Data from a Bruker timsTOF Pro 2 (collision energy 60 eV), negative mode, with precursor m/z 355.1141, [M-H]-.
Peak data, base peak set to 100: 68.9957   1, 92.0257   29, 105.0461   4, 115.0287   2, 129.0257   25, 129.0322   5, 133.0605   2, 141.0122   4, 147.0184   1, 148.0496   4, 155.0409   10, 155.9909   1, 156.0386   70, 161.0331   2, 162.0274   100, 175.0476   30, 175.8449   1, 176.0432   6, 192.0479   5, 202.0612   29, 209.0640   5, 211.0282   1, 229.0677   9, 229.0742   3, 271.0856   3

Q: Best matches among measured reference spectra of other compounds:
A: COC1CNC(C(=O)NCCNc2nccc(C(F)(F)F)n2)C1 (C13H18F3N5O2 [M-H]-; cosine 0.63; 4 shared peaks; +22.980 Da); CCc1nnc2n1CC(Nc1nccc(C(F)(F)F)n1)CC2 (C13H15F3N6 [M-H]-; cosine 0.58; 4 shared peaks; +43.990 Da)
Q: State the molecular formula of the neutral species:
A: C14H15F3N6O2
Q: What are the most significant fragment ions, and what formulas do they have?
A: 209.0640 C9H7F2N4-; 176.0432 C6H5F3N3-; 175.0476 C7H6F3N2-; 162.0274 C5H3F3N3-; 155.0409 C7H5F2N2-; 129.0257 C5H3F2N2-; 105.0461 C6H5N2-; 92.0257 C4H2N3-
Q: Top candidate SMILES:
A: CC(=O)NC1(c2nc(C)no2)CCN(c2nccc(C(F)(F)F)n2)C1
